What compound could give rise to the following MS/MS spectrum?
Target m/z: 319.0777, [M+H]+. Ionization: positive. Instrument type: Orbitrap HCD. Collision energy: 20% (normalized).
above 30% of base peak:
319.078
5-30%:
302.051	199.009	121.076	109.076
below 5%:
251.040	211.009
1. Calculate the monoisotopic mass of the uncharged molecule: 318.0706
2. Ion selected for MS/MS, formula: C15H16ClN4S+
3. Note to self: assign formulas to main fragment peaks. 302.051 C15H13ClN3S+, 211.009 C9H8ClN2S+, 199.009 C8H8ClN2S+, 121.076 C7H9N2+, 109.076 C6H9N2+
4. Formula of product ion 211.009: C9H8ClN2S+
5. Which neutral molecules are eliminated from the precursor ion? H3N (ammonia) to 302.051
6. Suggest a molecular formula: C15H15ClN4S
7. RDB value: 10
8. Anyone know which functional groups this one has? benzene ring, imidazole, thiazole, aryl chloride
9. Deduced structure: c1(Cl)ccc(C)c2nc(N3CC(Cn4ccnc4)C3)sc12
10. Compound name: 7-chloro-2-{3-[(1H-imidazol-1-yl)methyl]azetidin-1-yl}-4-methyl-1,3-benzothiazole
